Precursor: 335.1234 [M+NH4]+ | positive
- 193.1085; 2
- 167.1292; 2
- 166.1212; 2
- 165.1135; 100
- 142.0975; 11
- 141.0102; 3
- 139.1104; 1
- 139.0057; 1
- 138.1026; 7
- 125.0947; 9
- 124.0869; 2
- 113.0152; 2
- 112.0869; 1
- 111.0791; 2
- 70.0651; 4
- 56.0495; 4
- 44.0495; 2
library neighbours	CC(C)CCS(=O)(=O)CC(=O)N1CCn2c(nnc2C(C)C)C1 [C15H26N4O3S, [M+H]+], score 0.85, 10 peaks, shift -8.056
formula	C17H19NOS2
precursor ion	C17H23N2OS2+
instrument	Orbitrap ID-X
collision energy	NCE 60
